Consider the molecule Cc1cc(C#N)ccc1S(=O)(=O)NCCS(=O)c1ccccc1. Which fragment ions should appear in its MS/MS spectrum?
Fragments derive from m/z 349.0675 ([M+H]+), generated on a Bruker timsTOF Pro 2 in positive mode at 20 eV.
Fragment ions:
116.050|79 (C8H6N+)
125.006|22 (C6H5OS+)
135.045|22
180.012|140 (C8H6NO2S+)
223.054|1000 (C10H11N2O2S+)
225.052|57
349.067|263 (C16H17N2O3S2+)
Ion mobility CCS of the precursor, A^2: 180.6
